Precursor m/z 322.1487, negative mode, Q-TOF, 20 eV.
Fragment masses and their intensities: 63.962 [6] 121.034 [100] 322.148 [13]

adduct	[M-H]-
neutral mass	323.1555
formula	C17H25NO3S
fragments	121.034 C4H9O2S-; 63.962 O2S-
smiles	CC(C)CS(=O)(=O)CCC(=O)NCC1(c2ccccc2)CC1
